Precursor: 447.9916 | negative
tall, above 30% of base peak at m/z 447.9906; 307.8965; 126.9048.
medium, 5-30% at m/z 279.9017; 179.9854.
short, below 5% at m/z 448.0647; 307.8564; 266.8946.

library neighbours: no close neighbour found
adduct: [M-H]-
formula: C15H17ClIN3O3
diagnostic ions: 126.9048 = iodide
rdbe: 8
name: K-Ras(G12C) inhibitor 12
smiles: C=CC(=O)N1CCN(C(=O)CNc2cc(I)c(Cl)cc2O)CC1
instrument: Orbitrap ID-X
collision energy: NCE 20%
